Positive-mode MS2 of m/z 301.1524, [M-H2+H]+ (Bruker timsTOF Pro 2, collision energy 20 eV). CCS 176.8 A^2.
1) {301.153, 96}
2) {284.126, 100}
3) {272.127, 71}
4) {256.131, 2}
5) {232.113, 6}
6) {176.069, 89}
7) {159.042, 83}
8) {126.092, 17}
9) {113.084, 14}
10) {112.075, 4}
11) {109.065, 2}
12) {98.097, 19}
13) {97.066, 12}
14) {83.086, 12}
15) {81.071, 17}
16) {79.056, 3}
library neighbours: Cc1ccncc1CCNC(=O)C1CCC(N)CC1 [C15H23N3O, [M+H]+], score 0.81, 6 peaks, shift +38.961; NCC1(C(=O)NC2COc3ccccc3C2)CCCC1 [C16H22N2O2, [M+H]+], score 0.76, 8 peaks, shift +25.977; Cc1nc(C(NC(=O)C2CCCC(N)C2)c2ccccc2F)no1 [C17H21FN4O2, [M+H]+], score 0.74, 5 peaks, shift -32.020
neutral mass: 302.1606
candidate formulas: C15H21F3N2O (+0.6 ppm), C9H23FN4O6 (+2.0 ppm), C12H22F4N2O2 (-3.2 ppm), C15H24F2N2S (-6.8 ppm), C9H24ClFN6O2 (-8.5 ppm); 21 CHNOPSFCl formulas within 10 ppm
formula: C15H21F3N2O
smiles: CC(C)CC(CN)C(=O)NCc1ccc(C(F)(F)F)cc1
